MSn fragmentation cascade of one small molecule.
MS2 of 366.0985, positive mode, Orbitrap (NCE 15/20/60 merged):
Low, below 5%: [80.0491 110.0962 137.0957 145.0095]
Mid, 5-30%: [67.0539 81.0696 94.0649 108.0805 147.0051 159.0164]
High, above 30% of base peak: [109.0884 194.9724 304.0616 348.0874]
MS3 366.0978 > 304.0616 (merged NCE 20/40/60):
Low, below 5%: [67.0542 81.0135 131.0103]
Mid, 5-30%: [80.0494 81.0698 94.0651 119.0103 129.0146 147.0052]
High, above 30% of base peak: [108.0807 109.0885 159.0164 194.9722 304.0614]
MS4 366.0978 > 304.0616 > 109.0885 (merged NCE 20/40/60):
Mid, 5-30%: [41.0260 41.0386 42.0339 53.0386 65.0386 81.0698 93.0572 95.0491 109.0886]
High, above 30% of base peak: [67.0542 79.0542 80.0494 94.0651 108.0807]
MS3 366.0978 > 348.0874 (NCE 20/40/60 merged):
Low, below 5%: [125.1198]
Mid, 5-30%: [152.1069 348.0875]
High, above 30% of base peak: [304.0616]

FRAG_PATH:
C15H19F3NO4S+ -(C2H6O2)-> C13H13F3NO2S+ -(C6H2F3O2S)-> C7H11N+
C15H19F3NO4S+ -(H2O)-> C15H17F3NO3S+
Adduct: [M+H]+
Formula: C15H18F3NO4S
Smiles: CC(CC(=O)O)C1CCCN(S(=O)(=O)c2ccc(F)c(F)c2F)C1
